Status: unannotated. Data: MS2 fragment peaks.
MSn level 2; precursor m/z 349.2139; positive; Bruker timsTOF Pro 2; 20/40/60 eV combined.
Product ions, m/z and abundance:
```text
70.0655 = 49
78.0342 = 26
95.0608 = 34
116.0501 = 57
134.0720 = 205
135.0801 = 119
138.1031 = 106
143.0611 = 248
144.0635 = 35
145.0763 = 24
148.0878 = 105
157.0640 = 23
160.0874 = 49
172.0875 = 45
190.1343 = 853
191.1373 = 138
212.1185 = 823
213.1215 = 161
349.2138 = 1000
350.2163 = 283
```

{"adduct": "[M+H]+", "formula": "C20H24N6", "name": "5-methyl-4-(2-{5H,6H,7H,8H,9H-[1,2,4]triazolo[4,3-a]azepin-3-yl}pyrrolidin-1-yl)quinazoline", "smiles": "Cc1cccc2ncnc(N3CCCC3c3nnc4n3CCCCC4)c12"}
